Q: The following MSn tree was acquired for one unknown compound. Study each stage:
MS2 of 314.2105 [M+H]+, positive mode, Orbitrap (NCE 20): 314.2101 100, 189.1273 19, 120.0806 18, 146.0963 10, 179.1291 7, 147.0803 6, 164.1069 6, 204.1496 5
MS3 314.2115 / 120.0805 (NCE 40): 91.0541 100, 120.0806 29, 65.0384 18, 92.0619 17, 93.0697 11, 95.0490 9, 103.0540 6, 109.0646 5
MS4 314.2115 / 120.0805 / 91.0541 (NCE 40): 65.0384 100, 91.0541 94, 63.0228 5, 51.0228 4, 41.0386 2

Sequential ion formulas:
C20H28NO2+, minus C12H18O2 gives C8H10N+, minus CH3N gives C7H7+
Assigned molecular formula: C20H27NO2. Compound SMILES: Cc1ccc(NCC(O)COc2cc(C)ccc2C(C)C)cc1.
